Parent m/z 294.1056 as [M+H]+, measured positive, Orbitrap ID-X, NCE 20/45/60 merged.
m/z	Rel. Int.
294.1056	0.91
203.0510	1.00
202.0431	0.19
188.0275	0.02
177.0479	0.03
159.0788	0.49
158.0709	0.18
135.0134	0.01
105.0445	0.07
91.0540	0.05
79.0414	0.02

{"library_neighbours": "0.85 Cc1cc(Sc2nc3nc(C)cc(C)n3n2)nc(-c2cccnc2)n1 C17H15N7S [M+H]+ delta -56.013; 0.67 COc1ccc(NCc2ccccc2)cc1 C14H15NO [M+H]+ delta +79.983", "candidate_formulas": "C9H19N5O2S2 (+1.0 ppm), C17H15N3S (-1.2 ppm), C11H14F3N3O3 (-1.4 ppm), C12H18F2NO3P (-3.1 ppm), C13H18ClF2NO2 (-3.7 ppm); 15 CHNOPSFCl formulas within 5 ppm", "formula": "C17H15N3S", "fragments": "203.0510 C10H9N3S+, 202.0431 C10H8N3S+, 158.0709 C9H8N3+", "diagnostic_ions": "91.0540 = benzyl/tropylium", "smiles": "Cc1cc(SCc2ccccc2)nc(-c2cccnc2)n1"}
